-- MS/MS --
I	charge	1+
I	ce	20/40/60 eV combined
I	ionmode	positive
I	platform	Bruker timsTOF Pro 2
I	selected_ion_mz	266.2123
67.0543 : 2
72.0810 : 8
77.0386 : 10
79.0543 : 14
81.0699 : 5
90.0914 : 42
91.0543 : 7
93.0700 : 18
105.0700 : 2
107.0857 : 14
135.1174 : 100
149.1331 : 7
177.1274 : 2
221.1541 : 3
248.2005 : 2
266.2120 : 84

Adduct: [M+H]+
Formula: C16H27NO2
Precursor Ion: C16H28NO2+
Fragments: 135.1174 C10H15+; 107.0857 C8H11+; 93.0700 C7H9+; 90.0914 C4H12NO+; 79.0543 C6H7+
Smiles: C1C2CC3CC(C2)CC1(CC(=O)N(CC)CCO)C3
